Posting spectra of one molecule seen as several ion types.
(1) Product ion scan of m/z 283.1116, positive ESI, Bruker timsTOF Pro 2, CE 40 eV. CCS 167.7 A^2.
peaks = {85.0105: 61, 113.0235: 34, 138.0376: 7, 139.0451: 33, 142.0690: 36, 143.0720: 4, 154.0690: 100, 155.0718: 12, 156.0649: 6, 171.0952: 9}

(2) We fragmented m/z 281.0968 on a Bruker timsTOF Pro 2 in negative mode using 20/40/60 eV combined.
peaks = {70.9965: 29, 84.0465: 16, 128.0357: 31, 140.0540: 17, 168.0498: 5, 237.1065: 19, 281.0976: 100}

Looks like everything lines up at 282.1043 from 283.1116 as [M+H]+; 282.1041 from 281.0968 as [M-H]- neutral.
Identify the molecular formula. C13H18N2O3S. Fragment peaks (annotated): from the [M-H]- precursor, 237.1065 C12H17N2OS-; 168.0498 C8H10NOS-; 140.0540 C7H10NS-; 128.0357 C5H6NO3-; 84.0465 C4H6NO-. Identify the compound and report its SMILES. CC(C)c1nc(CCNC(=O)C2CC2C(=O)O)cs1.
